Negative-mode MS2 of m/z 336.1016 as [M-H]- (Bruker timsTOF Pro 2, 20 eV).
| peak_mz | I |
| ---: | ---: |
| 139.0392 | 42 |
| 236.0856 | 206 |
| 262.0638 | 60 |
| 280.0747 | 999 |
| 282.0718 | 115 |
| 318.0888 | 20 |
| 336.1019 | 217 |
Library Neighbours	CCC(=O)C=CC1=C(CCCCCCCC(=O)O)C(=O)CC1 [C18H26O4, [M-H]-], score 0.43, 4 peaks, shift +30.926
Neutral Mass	337.1081
Candidate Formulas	C18H16ClN5 (-1.6 ppm), C17H20ClNO4 (+2.3 ppm), C13H18F3N3O2S (+5.0 ppm), C12H20ClF4NO3 (+6.2 ppm); 67 CHNOPSFCl formulas within 10 ppm
Formula	C17H20ClNO4
Fragments	280.0747 C14H15ClNO3-; 262.0638 C14H13ClNO2-; 236.0856 C13H15ClNO-
Smiles	OC1CCN(C(=O)CC2(CC(=O)O)CC2)C1c1ccc(Cl)cc1
